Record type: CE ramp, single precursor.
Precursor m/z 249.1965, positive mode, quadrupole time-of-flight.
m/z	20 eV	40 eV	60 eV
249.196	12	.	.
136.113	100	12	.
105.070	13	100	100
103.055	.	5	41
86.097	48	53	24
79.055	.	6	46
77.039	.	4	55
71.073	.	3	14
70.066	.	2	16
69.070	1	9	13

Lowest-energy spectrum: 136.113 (C9H14N+) on top. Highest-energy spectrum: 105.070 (C8H9+) on top.
Q: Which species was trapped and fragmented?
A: [M+H]+
Q: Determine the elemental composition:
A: C15H24N2O
Q: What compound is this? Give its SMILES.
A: C(N)(C(=O)N(C)CCc1ccccc1)C(C)(C)C
